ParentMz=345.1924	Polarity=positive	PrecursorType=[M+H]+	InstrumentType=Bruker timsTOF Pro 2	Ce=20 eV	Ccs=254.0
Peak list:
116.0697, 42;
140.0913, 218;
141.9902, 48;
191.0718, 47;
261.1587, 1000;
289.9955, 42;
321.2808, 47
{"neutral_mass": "344.1848", "formula": "C18H24N4O3", "fragments": "261.1587 C15H21N2O2+; 116.0697 C5H10NO2+", "rdbe": "9", "smiles": "Cc1noc(C2CN(C(=O)COc3ccc(C)c(C)c3)CCN2C)n1", "name": "2-(3,4-dimethylphenoxy)-1-[4-methyl-3-(3-methyl-1,2,4-oxadiazol-5-yl)piperazin-1-yl]ethan-1-one"}
